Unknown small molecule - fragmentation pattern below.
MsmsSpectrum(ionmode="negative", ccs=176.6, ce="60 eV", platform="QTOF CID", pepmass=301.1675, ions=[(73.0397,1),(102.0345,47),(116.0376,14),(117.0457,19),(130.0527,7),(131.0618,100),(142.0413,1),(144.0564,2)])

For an [M-H]- ion, the uncharged species has mass 301.1675 + 1.0073 = 302.1748 Da.
10 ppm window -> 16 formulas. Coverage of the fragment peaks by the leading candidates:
C9H22N10S -0.6 ppm, 98%
C16H22N4O2 +1.7 ppm, 100%
C9H19FN10O +6.8 ppm, 99%
Fragment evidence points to C16H22N4O2; deviation +1.7 ppm, 8 rings plus double bonds.
Working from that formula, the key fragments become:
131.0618 C8H7N2-, loss of C8H14N2O2
130.0527 C8H6N2-, loss of C8H15N2O2
117.0457 C7H5N2-, loss of C9H16N2O2
116.0376 C7H4N2-, loss of C9H17N2O2
102.0345 C7H4N-, loss of C9H17N3O2
These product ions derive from CC(=O)NC(C(=O)NCc1nc2ccccc2n1C)C(C)C, molecular formula C16H22N4O2.
